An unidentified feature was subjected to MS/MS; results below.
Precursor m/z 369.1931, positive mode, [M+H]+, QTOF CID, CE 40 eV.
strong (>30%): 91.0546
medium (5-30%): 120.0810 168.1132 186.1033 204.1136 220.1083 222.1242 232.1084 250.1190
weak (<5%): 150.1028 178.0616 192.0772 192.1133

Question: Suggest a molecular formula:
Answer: C20H24N4O3
Question: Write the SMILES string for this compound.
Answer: O=C(Nc1cc(C2CCOCC2)[nH]n1)C1CC(=O)N(Cc2ccccc2)C1
